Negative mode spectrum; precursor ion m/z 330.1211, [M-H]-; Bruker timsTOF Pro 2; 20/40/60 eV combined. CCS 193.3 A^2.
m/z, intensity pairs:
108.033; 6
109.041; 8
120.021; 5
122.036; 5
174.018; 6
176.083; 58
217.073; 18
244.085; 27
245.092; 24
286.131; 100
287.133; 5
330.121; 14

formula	C15H17N5O4
smiles	CC(C)C(NC(=O)c1cnc(C(=O)O)cn1)c1nc(C2CC2)no1
